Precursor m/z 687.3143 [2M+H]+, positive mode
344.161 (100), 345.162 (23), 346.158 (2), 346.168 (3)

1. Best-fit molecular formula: C18H21N3O4
2. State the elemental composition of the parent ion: C36H43N6O8+
3. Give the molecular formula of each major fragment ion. 344.161 C18H22N3O4+
4. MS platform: Bruker timsTOF Pro 2
5. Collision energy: 20 eV
6. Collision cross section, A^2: 253.7
